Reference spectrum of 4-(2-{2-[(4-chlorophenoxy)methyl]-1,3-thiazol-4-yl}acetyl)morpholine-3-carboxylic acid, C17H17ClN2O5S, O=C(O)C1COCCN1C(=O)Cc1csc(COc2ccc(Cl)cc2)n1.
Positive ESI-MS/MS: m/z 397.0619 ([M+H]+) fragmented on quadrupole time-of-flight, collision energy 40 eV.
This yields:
86.0607 921
110.0066 160
111.0143 999
130.0504 124
132.0661 413
138.0013 309
139.0089 450
140.0169 562
141.0109 88
157.0201 244
179.0269 101
203.0410 101
210.0144 155
224.0620 307
238.0096 764
270.0674 240
